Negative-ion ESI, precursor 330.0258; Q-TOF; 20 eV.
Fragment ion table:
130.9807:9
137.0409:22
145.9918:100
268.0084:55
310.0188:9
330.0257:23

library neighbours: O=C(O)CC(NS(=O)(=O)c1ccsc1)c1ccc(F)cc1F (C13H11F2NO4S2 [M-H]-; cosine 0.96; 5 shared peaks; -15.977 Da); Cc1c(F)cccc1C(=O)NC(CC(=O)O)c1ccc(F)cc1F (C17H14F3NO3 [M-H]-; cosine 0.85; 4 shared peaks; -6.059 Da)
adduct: [M-H]-
formula: C13H11F2NO5S
precursor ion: C13H10F2NO5S-
groups: carboxylic acid, sulfonamide, benzene ring, furan, aryl fluoride
smiles: O=C(O)CC(NS(=O)(=O)c1ccoc1)c1ccc(F)cc1F
